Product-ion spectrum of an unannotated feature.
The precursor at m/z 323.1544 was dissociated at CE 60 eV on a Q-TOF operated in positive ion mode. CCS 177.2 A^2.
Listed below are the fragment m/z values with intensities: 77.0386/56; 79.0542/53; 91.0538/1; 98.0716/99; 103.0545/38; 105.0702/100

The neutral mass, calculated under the [M+H]+ assumption, is 323.1544 - 1.0073 = 322.1471 Da.
39 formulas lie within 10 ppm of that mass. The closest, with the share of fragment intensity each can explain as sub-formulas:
C13H16F2N8 +1.6 ppm, 100%
C15H22N4O2S +2.4 ppm, 100%
C12H18N8O3 -9.5 ppm, 100%
Fragment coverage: C15H22N4O2S equals C13H16F2N8. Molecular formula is C15H22N4O2S (+2.4 ppm, RDBE 7).
Fragments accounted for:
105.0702 C8H9+, loss of C7H14N4O2S
103.0545 C8H7+, loss of C7H16N4O2S
98.0716 C4H8N3+, loss of C11H15NO2S
77.0386 C6H5+, loss of C9H18N4O2S; phenyl
Product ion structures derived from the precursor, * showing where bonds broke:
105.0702 *c1ccc(C)c(C)c1
103.0545 *c1ccc(C)c(C)c1
98.0716 *n1nc(C)nc1C
Identity: N-[2-(3,5-dimethyl-1H-1,2,4-triazol-1-yl)propyl]-3,4-dimethylbenzene-1-sulfonamide, C15H22N4O2S, structure O=S(=O)(NCC(C)n1nc(C)nc1C)c1ccc(C)c(C)c1.
Be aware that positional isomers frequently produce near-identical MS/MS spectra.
